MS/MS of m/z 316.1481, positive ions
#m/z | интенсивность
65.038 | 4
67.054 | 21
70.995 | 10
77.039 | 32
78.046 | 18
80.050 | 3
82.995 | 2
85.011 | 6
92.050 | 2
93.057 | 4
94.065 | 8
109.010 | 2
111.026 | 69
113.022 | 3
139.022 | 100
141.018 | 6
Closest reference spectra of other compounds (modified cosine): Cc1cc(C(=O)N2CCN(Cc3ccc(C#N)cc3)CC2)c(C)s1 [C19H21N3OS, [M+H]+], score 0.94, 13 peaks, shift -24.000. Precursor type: [M+H]+. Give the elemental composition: C17H21N3OS. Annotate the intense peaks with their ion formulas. 139.022 C7H7OS+; 111.026 C6H7S+; 94.065 C6H8N+; 77.039 C6H5+; 67.054 C5H7+. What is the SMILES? Cc1cc(C(=O)N2CCN(Cc3cccnc3)CC2)c(C)s1. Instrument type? Bruker timsTOF Pro 2. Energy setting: 60 eV. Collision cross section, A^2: 180.6.
